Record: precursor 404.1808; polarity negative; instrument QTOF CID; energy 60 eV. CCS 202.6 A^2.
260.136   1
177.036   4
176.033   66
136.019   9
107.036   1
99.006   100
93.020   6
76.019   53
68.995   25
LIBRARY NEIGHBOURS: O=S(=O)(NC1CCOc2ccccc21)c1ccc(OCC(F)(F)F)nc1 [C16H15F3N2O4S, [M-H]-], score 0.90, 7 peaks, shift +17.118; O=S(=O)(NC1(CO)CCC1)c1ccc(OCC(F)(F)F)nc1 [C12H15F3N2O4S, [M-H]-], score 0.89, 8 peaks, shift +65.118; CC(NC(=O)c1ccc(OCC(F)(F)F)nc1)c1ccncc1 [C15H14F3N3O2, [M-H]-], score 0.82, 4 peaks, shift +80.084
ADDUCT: [M+HCOO]-
FORMULA: C17H24F3N3O2
FRAGMENTS: 176.033 C7H5F3NO-, 99.006 C2H2F3O-, 76.019 C5H2N-, 68.995 CF3-
GROUPS: amide, secondary amine, pyridine, piperidine, trifluoromethyl
SMILES: CC1(C)CC(NC(=O)c2ccc(OCC(F)(F)F)nc2)CC(C)(C)N1
